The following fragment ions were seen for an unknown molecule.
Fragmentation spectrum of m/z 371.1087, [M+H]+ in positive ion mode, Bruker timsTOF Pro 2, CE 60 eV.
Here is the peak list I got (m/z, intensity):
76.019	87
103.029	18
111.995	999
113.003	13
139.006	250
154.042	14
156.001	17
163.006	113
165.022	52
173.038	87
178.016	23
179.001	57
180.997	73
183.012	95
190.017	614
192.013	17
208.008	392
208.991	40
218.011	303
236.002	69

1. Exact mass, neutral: 370.1008
2. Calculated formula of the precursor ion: C16H18ClF2N4O2+
3. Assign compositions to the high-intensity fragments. 236.002 C10H4ClFN3O+; 218.011 C10H5ClN3O+; 190.017 C9H5ClN3+; 163.006 C8H4ClN2+; 76.019 C5H2N+
4. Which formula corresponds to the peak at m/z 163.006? C8H4ClN2+
5. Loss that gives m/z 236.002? C6H14FNO
6. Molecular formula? C16H17ClF2N4O2
7. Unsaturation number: 9
8. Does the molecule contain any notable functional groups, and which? amide; alcohol; pyridine; pyrrolidine; pyrazole; aryl chloride
9. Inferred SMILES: CCC1CN(C(=O)c2cnn(-c3ncccc3Cl)c2C(F)F)CC1O
